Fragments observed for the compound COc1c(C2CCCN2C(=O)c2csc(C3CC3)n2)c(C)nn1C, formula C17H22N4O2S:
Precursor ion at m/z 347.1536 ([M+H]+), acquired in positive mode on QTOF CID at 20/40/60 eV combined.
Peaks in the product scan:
abundant, > 30 %: [152.0172 [C7H6NOS+] / 221.0753 [C11H13N2OS+]]
less abundant, 5–30 %: [97.0113 / 124.0222 [C6H6NS+]]
low abundance, ≤ 5 %: [80.0504 [C5H6N+] / 149.0720 [C8H9N2O+] / 170.0280 / 179.1186 [C10H15N2O+] / 347.1540 [C17H23N4O2S+]]
